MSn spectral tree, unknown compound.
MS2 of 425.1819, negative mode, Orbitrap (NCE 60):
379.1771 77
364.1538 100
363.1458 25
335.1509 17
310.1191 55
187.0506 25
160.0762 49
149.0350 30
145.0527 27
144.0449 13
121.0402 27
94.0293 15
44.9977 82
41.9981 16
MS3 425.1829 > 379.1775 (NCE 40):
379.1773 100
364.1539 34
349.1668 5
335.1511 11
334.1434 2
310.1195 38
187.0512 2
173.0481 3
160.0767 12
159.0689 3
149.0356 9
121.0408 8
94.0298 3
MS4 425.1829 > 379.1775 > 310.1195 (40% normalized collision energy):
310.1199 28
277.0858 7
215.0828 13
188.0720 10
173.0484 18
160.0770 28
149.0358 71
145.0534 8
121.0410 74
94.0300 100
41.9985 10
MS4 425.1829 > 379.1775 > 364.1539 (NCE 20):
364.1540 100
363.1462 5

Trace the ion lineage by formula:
C22H25N4O5- -(CH2O2)-> C21H23N4O3- -(C4H7N)-> C17H16N3O3-
C22H25N4O5- -(CH2O2)-> C21H23N4O3- -(CH3)-> C20H20N4O3-
ADDUCT	[M+HCOO]-
FORMULA	C21H24N4O3
SMILES	CC1(C)C(=O)Nc2cc(C(=O)NCc3cccc(N4CCOCC4)n3)ccc21
NAME	3,3-dimethyl-N-{[6-(morpholin-4-yl)pyridin-2-yl]methyl}-2-oxo-2,3-dihydro-1H-indole-6-carboxamide
